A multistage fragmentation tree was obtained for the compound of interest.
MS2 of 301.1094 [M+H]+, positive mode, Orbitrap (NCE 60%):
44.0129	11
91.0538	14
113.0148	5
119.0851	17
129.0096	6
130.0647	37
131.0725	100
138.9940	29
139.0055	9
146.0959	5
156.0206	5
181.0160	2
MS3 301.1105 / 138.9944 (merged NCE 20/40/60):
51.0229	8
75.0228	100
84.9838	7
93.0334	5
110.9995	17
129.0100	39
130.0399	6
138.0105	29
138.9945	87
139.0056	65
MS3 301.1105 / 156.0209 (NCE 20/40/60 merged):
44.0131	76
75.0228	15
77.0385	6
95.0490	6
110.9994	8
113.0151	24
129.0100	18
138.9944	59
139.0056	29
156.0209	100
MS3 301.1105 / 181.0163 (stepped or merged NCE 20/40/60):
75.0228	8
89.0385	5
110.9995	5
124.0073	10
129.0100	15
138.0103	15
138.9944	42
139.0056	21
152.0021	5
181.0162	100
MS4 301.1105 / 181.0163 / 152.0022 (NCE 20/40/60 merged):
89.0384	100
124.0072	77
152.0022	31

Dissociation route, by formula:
C17H18ClN2O+, minus C10H14N2 gives C7H4ClO+
C17H18ClN2O+, minus C10H11N gives C7H7ClNO+
C17H18ClN2O+, minus C9H12 gives C8H6ClN2O+, minus HN2 gives C8H5ClO+
Formula: C17H17ClN2O
Smiles: Cc1cc(C)c(C=NNC(=O)c2cccc(Cl)c2)c(C)c1
